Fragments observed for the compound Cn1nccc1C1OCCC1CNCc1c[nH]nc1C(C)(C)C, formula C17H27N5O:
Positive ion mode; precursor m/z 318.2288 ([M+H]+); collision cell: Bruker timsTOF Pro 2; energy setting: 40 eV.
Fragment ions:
83.060;6 / 95.061;18 / 109.077;3 /
121.076;3 / 122.084;48 / 135.092;2 /
137.071;4 / 137.108;100 / 153.103;46 /
182.129;20
CCS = 179.4
